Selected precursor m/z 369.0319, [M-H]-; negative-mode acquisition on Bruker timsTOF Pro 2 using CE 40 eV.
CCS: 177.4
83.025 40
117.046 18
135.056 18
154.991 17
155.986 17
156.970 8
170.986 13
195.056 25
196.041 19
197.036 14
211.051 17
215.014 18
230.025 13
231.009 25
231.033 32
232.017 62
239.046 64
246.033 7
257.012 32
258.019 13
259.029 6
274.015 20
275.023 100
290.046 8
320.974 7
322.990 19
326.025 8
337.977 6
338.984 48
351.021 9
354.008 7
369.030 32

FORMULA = C15H15ClN2O5S
PRECURSOR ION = C15H14ClN2O5S-
SMILES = COc1cc(S(=O)(=O)Nc2ccccc2C(N)=O)c(OC)cc1Cl
